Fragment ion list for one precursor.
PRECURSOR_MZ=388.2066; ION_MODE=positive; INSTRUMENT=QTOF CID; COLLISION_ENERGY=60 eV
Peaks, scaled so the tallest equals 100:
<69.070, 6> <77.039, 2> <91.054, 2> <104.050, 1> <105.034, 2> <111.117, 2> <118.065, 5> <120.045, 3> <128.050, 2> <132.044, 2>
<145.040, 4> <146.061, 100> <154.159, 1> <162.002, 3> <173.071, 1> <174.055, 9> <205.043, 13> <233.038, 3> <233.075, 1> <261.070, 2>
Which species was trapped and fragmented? [M+H]+. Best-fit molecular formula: C21H29N3O2S. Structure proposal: CCn1c(SC(C)C(=O)NC2CCCC(C)C2C)nc2ccccc2c1=O.
